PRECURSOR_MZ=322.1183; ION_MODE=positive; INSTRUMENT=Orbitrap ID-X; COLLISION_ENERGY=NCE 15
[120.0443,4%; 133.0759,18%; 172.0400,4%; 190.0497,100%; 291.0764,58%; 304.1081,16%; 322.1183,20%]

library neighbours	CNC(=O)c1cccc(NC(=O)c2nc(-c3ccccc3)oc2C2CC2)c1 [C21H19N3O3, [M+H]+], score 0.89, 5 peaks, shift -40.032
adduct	[M+H]+
formula	C18H15N3O3
smiles	CNC(=O)c1cccc(NC(=O)c2cc3ccccc3[nH]c2=O)c1
